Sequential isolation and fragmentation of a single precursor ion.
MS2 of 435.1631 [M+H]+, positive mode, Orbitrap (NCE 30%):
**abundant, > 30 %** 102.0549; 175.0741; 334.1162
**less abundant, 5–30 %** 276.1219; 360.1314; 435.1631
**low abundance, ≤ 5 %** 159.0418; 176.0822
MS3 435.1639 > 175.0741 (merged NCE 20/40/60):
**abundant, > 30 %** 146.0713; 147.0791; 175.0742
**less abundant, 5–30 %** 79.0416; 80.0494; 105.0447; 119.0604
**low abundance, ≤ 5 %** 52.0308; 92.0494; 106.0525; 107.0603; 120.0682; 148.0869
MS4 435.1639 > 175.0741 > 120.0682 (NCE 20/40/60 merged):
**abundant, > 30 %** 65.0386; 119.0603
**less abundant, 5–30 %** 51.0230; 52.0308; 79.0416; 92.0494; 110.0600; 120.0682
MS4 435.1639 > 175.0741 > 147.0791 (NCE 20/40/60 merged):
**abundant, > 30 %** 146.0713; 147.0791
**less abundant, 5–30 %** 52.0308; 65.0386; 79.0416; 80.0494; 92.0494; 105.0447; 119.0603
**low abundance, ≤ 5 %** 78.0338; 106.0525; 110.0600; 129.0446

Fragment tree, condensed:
C21H22F3N4O3+ -(C12H13F3NO2)-> C9H9N3O+ -(C2HNO)-> C7H8N2+
C21H22F3N4O3+ -(C12H13F3NO2)-> C9H9N3O+ -(CO)-> C8H9N3+
Provide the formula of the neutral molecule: C21H21F3N4O3
Structure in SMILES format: Cc1nc2ccc(NCc3cccc(C(F)(F)F)c3)cc2n(CCNC(=O)CO)c1=O
